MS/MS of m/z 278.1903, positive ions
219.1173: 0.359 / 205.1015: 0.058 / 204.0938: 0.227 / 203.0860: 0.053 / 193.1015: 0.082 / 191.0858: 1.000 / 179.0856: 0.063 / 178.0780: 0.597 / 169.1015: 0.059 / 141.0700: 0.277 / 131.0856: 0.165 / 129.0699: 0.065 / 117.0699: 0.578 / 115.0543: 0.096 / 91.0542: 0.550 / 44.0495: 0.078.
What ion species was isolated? [M+H]+
Give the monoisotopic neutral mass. 277.1830
Formula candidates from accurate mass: C20H23N (-0.1 ppm), C12H27N3O2S (+2.3 ppm), C17H24FNO (-4.2 ppm); 4 CHNOPSFCl formulas within 5 ppm
Proposed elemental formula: C20H23N
Looking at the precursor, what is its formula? C20H24N+
Annotated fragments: 219.1173 C17H15+, 204.0938 C16H12+, 191.0858 C15H11+, 178.0780 C14H10+, 141.0700 C11H9+, 131.0856 C10H11+, 117.0699 C9H9+, 91.0542 C7H7+
What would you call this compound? maprotiline
What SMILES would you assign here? C(CCC12CCC(c3ccccc31)c1ccccc12)NC
Instrument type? Orbitrap ID-X
Energy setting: 60% (normalized)
